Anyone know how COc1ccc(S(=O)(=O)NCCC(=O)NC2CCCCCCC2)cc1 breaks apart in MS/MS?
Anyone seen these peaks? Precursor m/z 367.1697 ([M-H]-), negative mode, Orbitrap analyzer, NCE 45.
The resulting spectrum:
# +++ >30%
58.029, 168.139, 186.023
# ++ 5-30%
41.998, 170.999, 171.012, 184.007, 367.171
